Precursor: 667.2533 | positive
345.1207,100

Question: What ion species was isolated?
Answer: [2M+Na]+
Question: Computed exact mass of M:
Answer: 322.1317
Question: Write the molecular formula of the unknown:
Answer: C19H18N2O3
Question: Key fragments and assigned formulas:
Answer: 345.1207 C19H18N2NaO3+
Question: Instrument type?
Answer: Bruker timsTOF Pro 2
Question: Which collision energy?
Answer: 40 eV
Question: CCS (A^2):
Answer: 252.0
